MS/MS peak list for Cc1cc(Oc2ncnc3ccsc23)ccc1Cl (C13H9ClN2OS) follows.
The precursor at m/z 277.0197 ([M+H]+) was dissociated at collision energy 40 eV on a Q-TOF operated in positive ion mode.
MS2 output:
strong (>30%): 126.0015
medium (5-30%): 70.9952 98.0061 125.0157 152.0266 153.0124 277.0202
weak (<5%): 89.0387 99.0043 135.9862
Collision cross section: 162.4
